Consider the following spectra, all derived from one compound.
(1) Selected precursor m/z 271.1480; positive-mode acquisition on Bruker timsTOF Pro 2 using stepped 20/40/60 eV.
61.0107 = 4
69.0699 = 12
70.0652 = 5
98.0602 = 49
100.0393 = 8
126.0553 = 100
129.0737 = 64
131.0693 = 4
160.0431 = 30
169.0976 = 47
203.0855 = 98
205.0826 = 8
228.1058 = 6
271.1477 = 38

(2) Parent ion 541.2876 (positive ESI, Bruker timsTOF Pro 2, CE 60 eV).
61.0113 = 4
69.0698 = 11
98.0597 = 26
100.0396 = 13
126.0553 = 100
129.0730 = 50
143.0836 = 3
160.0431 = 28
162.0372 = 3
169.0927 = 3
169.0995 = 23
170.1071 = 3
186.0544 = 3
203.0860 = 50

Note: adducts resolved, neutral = 270.1407 from 271.1480 as [M+H]+, 270.1402 from 541.2876 as [2M+H]+.
- What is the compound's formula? C13H22N2O2S
- Fragment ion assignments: from the [M+H]+ precursor, 203.0855 C8H15N2O2S+; 169.0976 C8H13N2O2+; 129.0737 C7H13S+; 126.0553 C6H8NO2+; 98.0602 C5H8NO+
- Structure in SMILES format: O=C(NCCSC1CCCC1)C1CC(=O)N(C)C1
